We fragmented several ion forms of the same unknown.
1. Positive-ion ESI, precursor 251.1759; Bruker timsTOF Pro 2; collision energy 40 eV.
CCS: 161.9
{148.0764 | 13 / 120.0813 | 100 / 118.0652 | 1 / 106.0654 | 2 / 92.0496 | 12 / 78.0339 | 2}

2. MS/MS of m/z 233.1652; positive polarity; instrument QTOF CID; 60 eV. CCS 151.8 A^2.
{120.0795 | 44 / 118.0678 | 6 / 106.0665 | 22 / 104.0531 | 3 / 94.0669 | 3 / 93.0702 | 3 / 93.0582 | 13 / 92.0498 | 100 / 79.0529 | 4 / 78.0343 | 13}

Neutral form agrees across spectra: 250.1686 from 251.1759 as [M+H]+, 250.1685 from 233.1652 as [M+H-H2O]+.
Question: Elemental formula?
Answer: C14H22N2O2
Question: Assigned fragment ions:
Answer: from the [M+H]+ precursor, 148.0764 C9H10NO+, 120.0813 C8H10N+, 92.0496 C6H6N+
Question: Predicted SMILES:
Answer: CC(C)C(O)CNC(=O)CCCc1ccccn1
